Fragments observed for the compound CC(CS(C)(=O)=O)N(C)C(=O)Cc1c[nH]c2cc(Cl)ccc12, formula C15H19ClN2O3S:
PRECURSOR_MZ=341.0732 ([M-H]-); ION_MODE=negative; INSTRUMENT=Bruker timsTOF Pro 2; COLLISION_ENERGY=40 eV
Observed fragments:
63.962/16, 78.986/64, 93.002/10, 162.012/17, 164.027/67, 191.037/6, 219.033/8, 221.049/100, 261.080/10
